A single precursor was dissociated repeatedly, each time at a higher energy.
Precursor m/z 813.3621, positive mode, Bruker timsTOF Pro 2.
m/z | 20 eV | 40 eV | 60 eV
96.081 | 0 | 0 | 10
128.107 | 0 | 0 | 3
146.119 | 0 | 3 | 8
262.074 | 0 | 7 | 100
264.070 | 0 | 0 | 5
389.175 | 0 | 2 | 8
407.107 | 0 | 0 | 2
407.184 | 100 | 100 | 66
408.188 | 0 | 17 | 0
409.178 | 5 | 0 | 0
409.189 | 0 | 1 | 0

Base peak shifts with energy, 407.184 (C20H28ClN4O3+) first, then 262.074 (C13H13ClN3O+) at the top of the ramp.
Adduct	[2M+H]+
Fragments	407.184 C20H28ClN4O3+; 262.074 C13H13ClN3O+; 96.081 C6H10N+
Formula	C20H27ClN4O3
Smiles	COCC1(O)CCN(C(=O)Nc2cnn(-c3ccccc3Cl)c2C(C)C)CC1
